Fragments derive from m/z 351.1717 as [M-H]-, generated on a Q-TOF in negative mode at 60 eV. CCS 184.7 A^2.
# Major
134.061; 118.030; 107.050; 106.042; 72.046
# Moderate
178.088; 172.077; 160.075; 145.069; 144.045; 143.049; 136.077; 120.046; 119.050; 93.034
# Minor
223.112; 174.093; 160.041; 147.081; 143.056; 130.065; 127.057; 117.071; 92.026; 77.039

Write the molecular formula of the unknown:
C21H24N2O3
Candidate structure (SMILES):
CC(=O)N1CCc2ccccc2C1CC(=O)N(C)Cc1cccc(O)c1
